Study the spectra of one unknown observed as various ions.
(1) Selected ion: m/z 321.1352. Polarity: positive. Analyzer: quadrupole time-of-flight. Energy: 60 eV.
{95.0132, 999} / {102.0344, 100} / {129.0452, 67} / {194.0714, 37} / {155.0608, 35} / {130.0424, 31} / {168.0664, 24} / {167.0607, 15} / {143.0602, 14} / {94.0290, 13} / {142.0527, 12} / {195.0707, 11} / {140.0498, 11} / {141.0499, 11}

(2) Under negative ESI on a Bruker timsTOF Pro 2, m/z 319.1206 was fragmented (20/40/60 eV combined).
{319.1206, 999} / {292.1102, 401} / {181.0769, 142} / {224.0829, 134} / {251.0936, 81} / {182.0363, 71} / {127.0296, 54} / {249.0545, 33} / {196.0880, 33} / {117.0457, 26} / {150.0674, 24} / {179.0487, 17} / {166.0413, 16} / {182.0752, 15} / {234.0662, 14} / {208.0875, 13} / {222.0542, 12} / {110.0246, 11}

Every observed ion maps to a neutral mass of 320.1279 from 321.1352 as [M+H]+; 320.1279 from 319.1206 as [M-H]-.
formula	C18H16N4O2
fragments	from the [M+H]+ precursor, 194.0714 C12H8N3+; 130.0424 C7H4N3+; 102.0344 C7H4N+; 95.0132 C5H3O2+
smiles	CCCc1c(NC(=O)c2ccco2)cnn1-c1cccc(C#N)c1
